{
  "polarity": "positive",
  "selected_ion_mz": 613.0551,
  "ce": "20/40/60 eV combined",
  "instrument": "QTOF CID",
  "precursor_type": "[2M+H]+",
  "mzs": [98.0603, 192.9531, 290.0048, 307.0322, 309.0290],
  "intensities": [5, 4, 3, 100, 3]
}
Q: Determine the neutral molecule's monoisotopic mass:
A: 306.0241
Q: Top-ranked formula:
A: C11H12ClFN2O3S
Q: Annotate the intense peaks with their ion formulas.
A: 98.0603 C5H8NO+
Q: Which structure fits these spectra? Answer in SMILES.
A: O=C1CCC(NS(=O)(=O)c2cc(Cl)ccc2F)CN1
